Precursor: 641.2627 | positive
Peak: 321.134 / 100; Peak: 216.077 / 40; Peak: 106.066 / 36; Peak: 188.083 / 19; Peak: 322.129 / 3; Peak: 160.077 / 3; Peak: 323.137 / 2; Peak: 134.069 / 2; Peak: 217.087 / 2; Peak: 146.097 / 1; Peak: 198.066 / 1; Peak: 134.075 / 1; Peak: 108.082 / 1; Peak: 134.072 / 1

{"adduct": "[2M+H]+", "neutral_mass": "320.1273", "formula": "C18H16N4O2", "fragments": "321.134 C18H17N4O2+, 216.077 C11H10N3O2+, 188.083 C10H10N3O+, 106.066 C7H8N+", "smiles": "O=C(Nc1ccc2c[nH]nc2c1)C1CC(=O)N(c2ccccc2)C1", "instrument": "Bruker timsTOF Pro 2", "collision_energy": "20/40/60 eV combined", "ccs": "257.4"}
